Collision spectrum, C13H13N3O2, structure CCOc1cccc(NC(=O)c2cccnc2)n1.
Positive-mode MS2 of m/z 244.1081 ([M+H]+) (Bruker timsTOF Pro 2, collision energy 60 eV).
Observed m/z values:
low abundance | 80.0493 [C5H6N+]
less abundant | 66.0341 [C4H4N+]	94.0292 [C5H4NO+]	105.0450 [C6H5N2+]	106.0292 [C6H4NO+]
abundant | 78.0339 [C5H4N+]
Ion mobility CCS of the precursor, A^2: 155.1
